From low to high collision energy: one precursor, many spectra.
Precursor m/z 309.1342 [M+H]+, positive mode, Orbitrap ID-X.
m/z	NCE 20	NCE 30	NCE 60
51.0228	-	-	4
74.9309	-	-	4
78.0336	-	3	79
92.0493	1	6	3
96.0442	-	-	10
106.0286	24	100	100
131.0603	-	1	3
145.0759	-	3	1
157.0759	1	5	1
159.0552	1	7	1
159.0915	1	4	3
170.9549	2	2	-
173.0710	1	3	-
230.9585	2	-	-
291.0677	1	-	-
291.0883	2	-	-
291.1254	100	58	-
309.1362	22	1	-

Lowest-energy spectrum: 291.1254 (C17H15N4O+) on top. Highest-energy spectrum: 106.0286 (C6H4NO+) on top.
Product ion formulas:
291.1254 C17H15N4O+; 106.0286 C6H4NO+; 96.0442 C5H6NO+; 78.0336 C5H4N+
Formula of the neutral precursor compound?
C17H16N4O2
Chemical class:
Azoles / Pyrazoles
Compound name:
nifenazone
Structure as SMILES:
Cc1c(NC(=O)c2cccnc2)c(=O)n(-c2ccccc2)n1C
